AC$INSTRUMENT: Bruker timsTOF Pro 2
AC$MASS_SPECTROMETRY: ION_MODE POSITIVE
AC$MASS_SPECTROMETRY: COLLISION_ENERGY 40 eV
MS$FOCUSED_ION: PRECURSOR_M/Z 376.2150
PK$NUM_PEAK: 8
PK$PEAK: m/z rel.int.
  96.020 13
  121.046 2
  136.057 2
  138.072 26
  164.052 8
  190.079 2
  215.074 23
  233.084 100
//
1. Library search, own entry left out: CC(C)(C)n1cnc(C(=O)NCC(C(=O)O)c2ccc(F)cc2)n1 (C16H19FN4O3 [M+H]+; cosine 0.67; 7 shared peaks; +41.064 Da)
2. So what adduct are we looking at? [M+H]+
3. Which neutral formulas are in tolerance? C19H26FN5O2 (+1.8 ppm), C19H35ClNO2P (-4.5 ppm), C11H27F2N7O5 (+9.5 ppm); 43 CHNOPSFCl formulas within 10 ppm
4. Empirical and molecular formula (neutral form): C19H26FN5O2
5. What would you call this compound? 1-tert-butyl-N-[2-(4-fluorophenyl)-2-(morpholin-4-yl)ethyl]-1H-1,2,4-triazole-3-carboxamide
6. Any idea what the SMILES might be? CC(C)(C)n1cnc(C(=O)NCC(c2ccc(F)cc2)N2CCOCC2)n1
